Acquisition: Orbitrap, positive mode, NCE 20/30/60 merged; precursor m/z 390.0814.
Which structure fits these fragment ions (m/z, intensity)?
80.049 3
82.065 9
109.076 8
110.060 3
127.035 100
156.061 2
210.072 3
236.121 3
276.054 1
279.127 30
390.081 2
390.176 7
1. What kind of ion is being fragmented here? [M+H]+
2. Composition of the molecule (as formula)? C19H14ClF2N3O2
3. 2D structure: O=C1CC(c2nc(-c3ccccc3Cl)no2)CN1Cc1ccc(F)cc1F
